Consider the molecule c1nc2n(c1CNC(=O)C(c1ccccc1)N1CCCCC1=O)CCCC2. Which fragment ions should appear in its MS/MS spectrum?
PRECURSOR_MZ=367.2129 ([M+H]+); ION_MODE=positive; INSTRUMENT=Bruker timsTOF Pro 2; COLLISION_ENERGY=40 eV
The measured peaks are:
135.0922  100 "C8H11N2+"
188.1077  16 "C12H14NO+"
123.0920  5 "C7H11N2+"
152.1187  2 "C8H14N3+"
